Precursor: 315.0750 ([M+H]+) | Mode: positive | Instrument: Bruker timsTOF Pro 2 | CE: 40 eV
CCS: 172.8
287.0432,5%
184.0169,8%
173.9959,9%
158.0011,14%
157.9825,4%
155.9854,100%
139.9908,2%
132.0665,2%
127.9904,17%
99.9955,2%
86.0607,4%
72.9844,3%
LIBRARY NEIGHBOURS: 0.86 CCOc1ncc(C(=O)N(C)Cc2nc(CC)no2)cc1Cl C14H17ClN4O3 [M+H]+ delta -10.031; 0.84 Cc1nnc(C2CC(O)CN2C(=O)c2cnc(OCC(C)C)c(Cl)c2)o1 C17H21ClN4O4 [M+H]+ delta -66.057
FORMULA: C13H15ClN2O5
FRAGMENTS: 287.0432 C11H12ClN2O5+, 184.0169 C8H7ClNO2+, 158.0011 C6H5ClNO2+, 155.9854 C6H3ClNO2+, 127.9904 C5H3ClNO+, 86.0607 C4H8NO+
NEUTRAL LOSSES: C2H4 (ethylene) to 287.0432
SMILES: CCOc1ncc(C(=O)N2CCOCC2C(=O)O)cc1Cl
